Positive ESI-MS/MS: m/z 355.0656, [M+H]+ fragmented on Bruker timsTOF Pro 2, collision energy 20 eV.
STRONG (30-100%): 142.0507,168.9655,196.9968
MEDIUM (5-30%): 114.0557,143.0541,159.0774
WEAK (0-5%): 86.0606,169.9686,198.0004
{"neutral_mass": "354.0579", "precursor_ion": "C15H20BrN2O3+", "fragments": "196.9968 C9H10Br+; 159.0774 C6H11N2O3+; 142.0507 C6H8NO3+; 114.0557 C5H8NO2+", "formula": "C15H19BrN2O3", "rdbe": "7", "groups": "amide; lactam; benzene ring; morpholine; aryl bromide", "smiles": "CC(C)(NC(=O)CN1CCOCC1=O)c1ccccc1Br", "name": "N-[2-(2-bromophenyl)propan-2-yl]-2-(3-oxomorpholin-4-yl)acetamide"}
